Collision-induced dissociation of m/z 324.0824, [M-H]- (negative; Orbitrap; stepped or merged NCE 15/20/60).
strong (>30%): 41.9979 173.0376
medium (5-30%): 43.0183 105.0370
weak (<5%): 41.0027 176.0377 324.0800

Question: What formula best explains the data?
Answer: C14H16FN3O3S
Question: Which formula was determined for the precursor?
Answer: C14H15FN3O3S-
Question: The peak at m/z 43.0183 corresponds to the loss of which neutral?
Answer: C12H12FN3O2S
Question: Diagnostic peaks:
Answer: 41.9979 = cyanate
Question: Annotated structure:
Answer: C(COCC)Sc1nnc(CNC(=O)c2ccc(F)cc2)o1
